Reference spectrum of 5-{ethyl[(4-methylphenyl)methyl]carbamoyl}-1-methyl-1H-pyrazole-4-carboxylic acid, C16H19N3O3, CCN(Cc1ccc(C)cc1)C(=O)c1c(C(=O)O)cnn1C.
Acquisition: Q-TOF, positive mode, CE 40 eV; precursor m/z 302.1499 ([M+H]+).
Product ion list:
m/z 79.054|14 "C6H7+"; 105.070|100 "C8H9+"; 119.052|5; 127.051|4 "C5H7N2O2+"; 138.064|5; 198.085|3; 242.078|4
